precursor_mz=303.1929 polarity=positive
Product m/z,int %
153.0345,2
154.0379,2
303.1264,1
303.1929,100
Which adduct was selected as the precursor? [M+H]+. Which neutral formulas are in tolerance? C15H22N6O (+0.4 ppm), C17H25F3O (-0.4 ppm), C7H24ClFN10 (-0.6 ppm); 9 CHNOPSFCl formulas within 5 ppm. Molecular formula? C15H22N6O. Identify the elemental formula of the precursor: C15H23N6O+. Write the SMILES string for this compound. Cc1cc(N2CCC(C(=O)NC(C)(C)C)C2)n2ncnc2n1. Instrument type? Orbitrap ID-X. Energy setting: 20% (normalized).
